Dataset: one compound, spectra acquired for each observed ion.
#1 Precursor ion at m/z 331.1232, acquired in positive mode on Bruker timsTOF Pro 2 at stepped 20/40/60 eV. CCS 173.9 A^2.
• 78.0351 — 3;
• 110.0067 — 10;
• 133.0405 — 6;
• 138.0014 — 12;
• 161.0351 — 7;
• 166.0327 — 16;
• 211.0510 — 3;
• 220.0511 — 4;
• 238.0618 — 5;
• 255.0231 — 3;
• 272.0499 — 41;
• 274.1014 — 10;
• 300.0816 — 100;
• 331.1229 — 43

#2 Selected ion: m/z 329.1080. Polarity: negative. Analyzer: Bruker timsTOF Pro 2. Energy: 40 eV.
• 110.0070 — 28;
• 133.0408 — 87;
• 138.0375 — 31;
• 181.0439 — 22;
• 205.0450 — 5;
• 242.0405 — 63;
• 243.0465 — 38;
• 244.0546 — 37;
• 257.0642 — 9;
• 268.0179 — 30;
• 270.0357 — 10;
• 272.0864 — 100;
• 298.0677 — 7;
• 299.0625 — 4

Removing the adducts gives 330.1159 from 331.1232 as [M+H]+; 330.1153 from 329.1080 as [M-H]-.
1. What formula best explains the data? C16H18N4O2S
2. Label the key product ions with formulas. from the [M+H]+ precursor, 300.0816 C15H14N3O2S+, 272.0499 C13H10N3O2S+, 166.0327 C8H8NOS+, 138.0014 C6H4NOS+, 110.0067 C5H4NS+
3. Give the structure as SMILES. CCSc1ccc(C(=O)Nc2cccc(NC(=O)NC)c2)cn1
4. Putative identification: 6-(ethylsulfanyl)-N-{3-[(methylcarbamoyl)amino]phenyl}pyridine-3-carboxamide
